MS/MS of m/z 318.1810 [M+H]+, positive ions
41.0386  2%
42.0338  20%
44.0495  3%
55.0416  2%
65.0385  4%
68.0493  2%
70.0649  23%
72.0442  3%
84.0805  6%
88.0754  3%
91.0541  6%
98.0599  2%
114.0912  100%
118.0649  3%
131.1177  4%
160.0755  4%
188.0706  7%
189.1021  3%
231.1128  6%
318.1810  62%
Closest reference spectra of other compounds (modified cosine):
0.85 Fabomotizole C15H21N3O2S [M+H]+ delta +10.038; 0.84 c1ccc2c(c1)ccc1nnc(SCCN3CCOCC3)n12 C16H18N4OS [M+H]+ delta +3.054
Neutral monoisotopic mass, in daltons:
317.1739
Molecular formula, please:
C17H23N3O3
Major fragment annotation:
188.0706 C11H10NO2+; 114.0912 C6H12NO+; 84.0805 C5H10N+; 70.0649 C4H8N+; 42.0338 C2H4N+
Can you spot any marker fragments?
70.0649 = pyrrolinium (proline/pyrrolidine immonium)
Tentative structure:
Cc1ccc(N2C(=O)CC(NCCN3CCOCC3)C2=O)cc1
MS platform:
Orbitrap ID-X, MSn scans merged into one pseudo-MS2
Collision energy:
stepped or merged NCE 20/30/40/60
